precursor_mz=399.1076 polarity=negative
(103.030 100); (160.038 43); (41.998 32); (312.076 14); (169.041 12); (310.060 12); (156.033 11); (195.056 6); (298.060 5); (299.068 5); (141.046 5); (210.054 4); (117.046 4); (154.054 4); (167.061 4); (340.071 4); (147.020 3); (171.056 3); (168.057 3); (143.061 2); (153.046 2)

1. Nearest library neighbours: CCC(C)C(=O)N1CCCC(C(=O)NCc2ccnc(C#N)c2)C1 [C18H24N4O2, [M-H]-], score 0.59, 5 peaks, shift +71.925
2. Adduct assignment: [M-H]-
3. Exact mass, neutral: 400.1147
4. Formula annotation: C20H15F3N4O2
5. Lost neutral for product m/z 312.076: C3H5NO2
6. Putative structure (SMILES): CC(=O)C1=C(C)N(c2cccc(C(F)(F)F)c2)C(=O)NC1c1ccc(C#N)nc1
7. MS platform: Orbitrap ID-X
8. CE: 60% (normalized)
